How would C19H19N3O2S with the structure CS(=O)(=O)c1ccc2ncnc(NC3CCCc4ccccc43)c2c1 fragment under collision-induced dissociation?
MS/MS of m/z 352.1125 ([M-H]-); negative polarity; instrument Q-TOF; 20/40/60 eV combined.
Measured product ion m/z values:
# Large, 30-100%
143.049	222.035 [C9H8N3O2S-]	352.113 [C19H18N3O2S-]
# Medium, 5-30%
141.033	193.008 [C8H5N2O2S-]	220.019 [C9H6N3O2S-]	273.128 [C18H15N3-]
# Small, 0-5%
115.031	194.015 [C8H6N2O2S-]	207.010 [C8H5N3O2S-]
Ion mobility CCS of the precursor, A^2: 187.6
